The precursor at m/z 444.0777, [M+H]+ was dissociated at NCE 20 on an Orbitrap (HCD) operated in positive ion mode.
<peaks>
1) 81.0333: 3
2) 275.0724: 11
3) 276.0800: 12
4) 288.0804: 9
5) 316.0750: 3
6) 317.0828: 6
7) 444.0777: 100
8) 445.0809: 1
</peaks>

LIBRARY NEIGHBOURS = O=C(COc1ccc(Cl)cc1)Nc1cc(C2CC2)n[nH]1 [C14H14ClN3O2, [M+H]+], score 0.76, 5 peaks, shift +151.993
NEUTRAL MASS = 443.0707
CANDIDATE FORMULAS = C21H18ClN3O4S (-0.5 ppm), C23H9N9S (+0.6 ppm), C16H18ClF4N3O3S (+2.4 ppm); 161 CHNOPSFCl formulas within 5 ppm
FORMULA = C21H18ClN3O4S
PRECURSOR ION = C21H19ClN3O4S+
FRAGMENTS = 316.0750 C15H14N3O3S+; 288.0804 C14H14N3O2S+; 276.0800 C13H14N3O2S+
GROUPS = amide; lactam; benzene ring; thiazole; aryl chloride
SMILES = n1c(NC(=O)COc2ccc(Cl)cc2)sc(C)c1-c1ccc2c(c1)NC(=O)C(C)O2
